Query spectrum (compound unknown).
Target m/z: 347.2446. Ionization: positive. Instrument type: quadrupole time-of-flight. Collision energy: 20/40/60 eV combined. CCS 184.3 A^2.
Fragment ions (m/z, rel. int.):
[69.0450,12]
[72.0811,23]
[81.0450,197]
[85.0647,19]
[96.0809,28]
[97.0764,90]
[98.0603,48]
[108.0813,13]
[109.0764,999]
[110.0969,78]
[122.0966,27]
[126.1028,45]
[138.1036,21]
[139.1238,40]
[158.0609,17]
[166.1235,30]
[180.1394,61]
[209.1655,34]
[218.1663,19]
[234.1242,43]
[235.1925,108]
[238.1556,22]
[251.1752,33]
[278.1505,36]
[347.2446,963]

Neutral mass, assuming [M+H]+: 347.2446 - 1.0073 = 346.2373 Da.
Candidates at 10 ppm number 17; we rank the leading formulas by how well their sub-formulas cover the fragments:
C19H30N4O2 +1.3 ppm, 98%
C12H27FN10O +5.7 ppm, 97%
C17H35N2O3P -3.5 ppm, 94%
C17H29F3N4 +8.4 ppm, 88%
C15H26N10 +9.0 ppm, 87%
Parsimony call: C19H30N4O2 (+1.3 ppm, RDBE 7) beats C12H27FN10O, which covers the fragments equally but needs more heteroatom kinds.
The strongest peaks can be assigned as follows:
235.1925 C13H23N4+, loss of C6H8O2
110.0969 C7H12N+, loss of C12H19N3O2
109.0764 C6H9N2+, loss of C13H22N2O2
97.0764 C5H9N2+, loss of C14H22N2O2
81.0450 C4H5N2+, loss of C15H26N2O2
The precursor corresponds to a C19H30N4O2 species with structure CCn1ccnc1CN(C(=O)C1CCCOC1)C1CC12CCNCC2.
